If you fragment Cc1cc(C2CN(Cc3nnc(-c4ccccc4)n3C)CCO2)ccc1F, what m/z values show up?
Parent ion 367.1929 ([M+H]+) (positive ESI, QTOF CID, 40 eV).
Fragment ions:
strong (>30%): 178.104 [C11H13FN+] 208.114 [C12H15FNO+]
medium (5-30%): 123.061 [C8H8F+] 137.077 [C9H10F+] 149.073 150.073 [C9H9FN+] 160.088
weak (<5%): 161.082 [C8H9N4+]
